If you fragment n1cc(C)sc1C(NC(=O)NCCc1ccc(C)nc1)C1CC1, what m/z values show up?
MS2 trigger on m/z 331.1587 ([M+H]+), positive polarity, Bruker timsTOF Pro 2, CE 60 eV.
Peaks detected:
MODERATE (5-30%): [73.010, 107.074, 112.022, 113.029, 136.022]
INTENSE (30-100%): [137.030, 150.038, 152.053]
